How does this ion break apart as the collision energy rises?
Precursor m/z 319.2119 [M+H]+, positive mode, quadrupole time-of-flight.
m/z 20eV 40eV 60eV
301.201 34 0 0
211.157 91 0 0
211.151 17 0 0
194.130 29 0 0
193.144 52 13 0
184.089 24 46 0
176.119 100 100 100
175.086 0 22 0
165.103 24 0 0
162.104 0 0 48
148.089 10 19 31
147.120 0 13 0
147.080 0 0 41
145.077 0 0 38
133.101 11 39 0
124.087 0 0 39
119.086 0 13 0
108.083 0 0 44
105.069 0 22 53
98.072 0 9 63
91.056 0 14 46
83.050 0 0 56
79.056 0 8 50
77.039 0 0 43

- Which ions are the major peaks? 301.201 C17H25N4O+; 193.144 C10H17N4+; 176.119 C10H14N3+; 175.086 C10H11N2O+; 165.103 C9H13N2O+; 162.104 C9H12N3+; 148.089 C8H10N3+; 147.080 C10H11O+
- Candidate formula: C17H26N4O2
- Translate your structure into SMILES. CCc1nnc(C2CC(O)C(CNC(=O)C(C)=C3CCC3)C2)[nH]1
